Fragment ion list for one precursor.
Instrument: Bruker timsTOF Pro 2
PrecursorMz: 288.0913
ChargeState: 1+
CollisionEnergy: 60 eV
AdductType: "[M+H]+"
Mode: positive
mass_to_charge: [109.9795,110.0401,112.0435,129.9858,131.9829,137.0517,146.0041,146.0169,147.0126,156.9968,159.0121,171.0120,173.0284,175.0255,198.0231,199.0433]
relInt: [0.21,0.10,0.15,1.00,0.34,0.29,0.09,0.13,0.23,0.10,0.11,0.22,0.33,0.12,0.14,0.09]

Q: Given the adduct [M+H]+, what is the neutral mass? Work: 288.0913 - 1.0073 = 287.0840 Da.
There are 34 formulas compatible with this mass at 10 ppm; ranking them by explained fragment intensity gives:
C12H15ClFN3O2 +1.2 ppm, 88%
C11H15FN3O3P +1.8 ppm, 88%
C14H14N3O2P +5.8 ppm, 84%
C10H11F2N5O3 +3.6 ppm, 79%
C7H18ClN5O3S +7.4 ppm, 61%
Candidates C12H15ClFN3O2 and C11H15FN3O3P share identical fragment coverage; final call C12H15ClFN3O2 (+1.2 ppm, RDBE 6).
Sub-formulas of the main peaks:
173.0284 C7H7ClFN2+, loss of C5H9NO2
171.0120 C7H5ClFN2+, loss of C5H11NO2
147.0126 C5H5ClFN2+, loss of C7H11NO2
137.0517 C7H6FN2+, loss of C5H10ClNO2
129.9858 C5H2ClFN+, loss of C7H14N2O2
Here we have methyl 2-[4-(5-chloro-3-fluoropyridin-2-yl)piperazin-1-yl]acetate, C12H15ClFN3O2, whose SMILES is COC(=O)CN1CCN(c2ncc(Cl)cc2F)CC1.
